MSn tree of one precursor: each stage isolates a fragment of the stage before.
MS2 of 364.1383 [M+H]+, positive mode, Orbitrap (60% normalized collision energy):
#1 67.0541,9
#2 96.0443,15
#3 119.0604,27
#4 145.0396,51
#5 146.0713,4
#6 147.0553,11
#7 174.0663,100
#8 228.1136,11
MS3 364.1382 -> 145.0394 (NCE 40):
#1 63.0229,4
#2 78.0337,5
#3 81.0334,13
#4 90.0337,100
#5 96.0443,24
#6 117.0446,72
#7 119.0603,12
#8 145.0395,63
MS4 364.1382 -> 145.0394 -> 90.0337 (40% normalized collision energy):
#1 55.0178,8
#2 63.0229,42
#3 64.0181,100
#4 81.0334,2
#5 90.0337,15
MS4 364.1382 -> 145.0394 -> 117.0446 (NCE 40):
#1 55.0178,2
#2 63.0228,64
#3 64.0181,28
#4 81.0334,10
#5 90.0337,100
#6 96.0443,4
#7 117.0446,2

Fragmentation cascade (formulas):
C17H17F3N5O+ -(C9H12F3N3)-> C8H5N2O+ -(C2HNO)-> C6H4N+
C17H17F3N5O+ -(C9H12F3N3)-> C8H5N2O+ -(CO)-> C7H5N2+
Formula	C17H16F3N5O
Smiles	O=C(c1cnc2ccccn12)N1CCC(n2ccc(C(F)(F)F)n2)CC1
